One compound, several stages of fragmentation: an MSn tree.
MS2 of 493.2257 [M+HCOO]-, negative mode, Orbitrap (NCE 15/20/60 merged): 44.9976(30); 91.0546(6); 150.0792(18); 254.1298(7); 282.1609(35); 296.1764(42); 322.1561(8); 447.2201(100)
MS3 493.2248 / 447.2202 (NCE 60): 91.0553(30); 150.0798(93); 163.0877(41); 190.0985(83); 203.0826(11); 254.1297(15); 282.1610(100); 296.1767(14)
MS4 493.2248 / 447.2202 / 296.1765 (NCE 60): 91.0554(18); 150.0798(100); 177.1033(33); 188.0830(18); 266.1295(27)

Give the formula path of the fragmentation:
C27H30FN4O4-, minus CH2O2 gives C26H28FN4O2-, minus C8H6FNO gives C18H22N3O-
Question: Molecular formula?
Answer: C26H29FN4O2
Question: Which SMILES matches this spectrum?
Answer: c1cc(F)ccc1CNC(=O)Cn1c(C(C)C)nc2c(c1=O)CCN(Cc1ccccc1)C2
